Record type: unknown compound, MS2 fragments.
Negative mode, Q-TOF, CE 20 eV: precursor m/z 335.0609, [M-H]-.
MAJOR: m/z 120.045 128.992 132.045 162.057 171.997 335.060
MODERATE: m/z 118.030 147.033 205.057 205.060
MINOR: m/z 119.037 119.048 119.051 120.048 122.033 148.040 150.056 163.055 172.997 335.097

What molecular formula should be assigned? C16H14ClFN2O3. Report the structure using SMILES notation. NC(=O)COc1ccc(CNC(=O)c2cccc(F)c2Cl)cc1. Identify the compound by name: N-{[4-(carbamoylmethoxy)phenyl]methyl}-2-chloro-3-fluorobenzamide.
